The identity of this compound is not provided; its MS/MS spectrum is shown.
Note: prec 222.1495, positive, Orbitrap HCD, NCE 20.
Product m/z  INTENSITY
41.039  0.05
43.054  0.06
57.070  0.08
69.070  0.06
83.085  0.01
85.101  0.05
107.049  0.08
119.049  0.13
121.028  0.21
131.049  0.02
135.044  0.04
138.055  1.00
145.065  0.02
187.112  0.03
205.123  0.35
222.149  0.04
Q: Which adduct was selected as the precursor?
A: [M+H]+
Q: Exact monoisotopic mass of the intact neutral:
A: 221.1416
Q: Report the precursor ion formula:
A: C13H20NO2+
Q: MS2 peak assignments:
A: 205.123 C13H17O2+; 138.055 C7H8NO2+; 121.028 C7H5O2+; 119.049 C8H7O+; 107.049 C7H7O+; 69.070 C5H9+; 57.070 C4H9+; 43.054 C3H7+
Q: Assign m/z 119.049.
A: C8H7O+
Q: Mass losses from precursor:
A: H3N (ammonia) to 205.123
Q: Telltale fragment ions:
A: 57.070 = butyl cation
Q: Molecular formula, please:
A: C13H19NO2
Q: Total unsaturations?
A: 5
Q: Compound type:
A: Benzenoids / Phenol ethers
Q: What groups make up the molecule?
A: amide, benzene ring
Q: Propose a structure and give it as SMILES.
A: CCCCCCOc1ccccc1C(N)=O
Q: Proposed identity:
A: exalamide
